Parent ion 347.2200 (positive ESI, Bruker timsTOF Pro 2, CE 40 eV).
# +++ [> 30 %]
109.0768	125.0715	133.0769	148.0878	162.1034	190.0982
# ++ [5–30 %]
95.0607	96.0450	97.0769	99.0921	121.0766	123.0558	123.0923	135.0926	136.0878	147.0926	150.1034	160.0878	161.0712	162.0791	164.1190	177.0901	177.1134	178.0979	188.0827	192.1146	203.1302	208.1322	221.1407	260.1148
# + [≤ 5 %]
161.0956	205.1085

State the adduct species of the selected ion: [M+H]+
State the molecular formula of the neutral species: C17H26N6O2
Annotated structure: CCCCc1noc(CNC2CC(=O)N(C)C2c2cnn(C)c2C)n1
